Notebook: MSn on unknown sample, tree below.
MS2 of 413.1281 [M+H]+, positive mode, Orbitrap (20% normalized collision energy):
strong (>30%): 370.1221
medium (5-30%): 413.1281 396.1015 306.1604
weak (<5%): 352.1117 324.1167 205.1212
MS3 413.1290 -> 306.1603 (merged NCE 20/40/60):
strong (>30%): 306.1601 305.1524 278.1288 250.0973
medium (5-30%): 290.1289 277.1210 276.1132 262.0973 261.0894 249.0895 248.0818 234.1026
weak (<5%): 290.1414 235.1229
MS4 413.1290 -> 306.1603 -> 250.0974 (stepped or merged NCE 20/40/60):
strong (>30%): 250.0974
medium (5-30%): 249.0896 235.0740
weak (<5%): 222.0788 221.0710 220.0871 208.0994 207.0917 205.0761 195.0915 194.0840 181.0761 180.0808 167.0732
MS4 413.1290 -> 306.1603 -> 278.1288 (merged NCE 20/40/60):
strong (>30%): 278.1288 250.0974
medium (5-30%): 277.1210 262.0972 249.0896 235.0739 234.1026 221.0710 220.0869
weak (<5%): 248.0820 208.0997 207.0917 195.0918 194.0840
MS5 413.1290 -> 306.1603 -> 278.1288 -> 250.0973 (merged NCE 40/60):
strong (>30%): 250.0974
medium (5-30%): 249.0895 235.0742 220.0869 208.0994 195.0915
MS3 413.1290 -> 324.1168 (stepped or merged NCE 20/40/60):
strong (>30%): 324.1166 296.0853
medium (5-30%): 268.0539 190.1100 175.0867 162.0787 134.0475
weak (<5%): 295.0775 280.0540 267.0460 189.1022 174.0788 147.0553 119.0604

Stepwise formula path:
C20H21N4O4S+ -(CHNO3S)-> C19H20N3O+ -(C4H8)-> C15H12N3O+
C20H21N4O4S+ -(CHNO3S)-> C19H20N3O+ -(C2H4)-> C17H16N3O+ -(C2H4)-> C15H12N3O+
C20H21N4O4S+ -(C2H3NO3)-> C18H18N3OS+
Formula: C20H20N4O4S
Structure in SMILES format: CCn1c(=O)n(CC)c2cc(NC3=C(C(N)=O)S(=O)(=O)c4ccccc43)ccc21
Compound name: 3-[(1,3-DIETHYL-2-OXO-2,3-DIHYDRO-1H-1,3-BENZIMIDAZOL-5-YL)AMINO]-1,1-DIOXO-1H-1-BENZOTHIOPHENE-2-CARBOXAMIDE
